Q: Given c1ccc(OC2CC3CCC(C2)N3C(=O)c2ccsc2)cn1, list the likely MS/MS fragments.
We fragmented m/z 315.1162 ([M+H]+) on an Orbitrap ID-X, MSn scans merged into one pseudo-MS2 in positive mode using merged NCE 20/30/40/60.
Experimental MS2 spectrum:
51.0229(6)
68.0493(12)
77.0385(8)
82.9949(11)
91.0540(18)
93.0697(26)
95.0490(10)
96.0441(95)
110.9897(100)
128.0162(9)
220.0792(95)
315.1167(21)
